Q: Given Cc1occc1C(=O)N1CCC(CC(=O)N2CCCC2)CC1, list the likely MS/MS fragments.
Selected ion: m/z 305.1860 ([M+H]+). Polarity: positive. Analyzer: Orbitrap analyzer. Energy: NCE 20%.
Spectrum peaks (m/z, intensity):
mz,intensity,formula
72.0807,6,C4H10N+
109.0284,85,C6H5O2+
179.1544,94,C11H19N2+
180.1385,3,C11H18NO+
197.1650,3,C11H21N2O+
223.1443,39,C12H19N2O2+
305.1862,100,C17H25N2O3+
